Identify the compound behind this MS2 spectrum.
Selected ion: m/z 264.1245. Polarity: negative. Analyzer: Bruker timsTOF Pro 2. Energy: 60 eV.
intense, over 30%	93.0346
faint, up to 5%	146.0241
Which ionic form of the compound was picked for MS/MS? [M-H]-. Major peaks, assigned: 93.0346 C6H5O-. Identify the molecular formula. C14H19NO4. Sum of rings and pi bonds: 6. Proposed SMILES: CCOc1ccccc1C(=O)NC(C(=O)O)C(C)C.
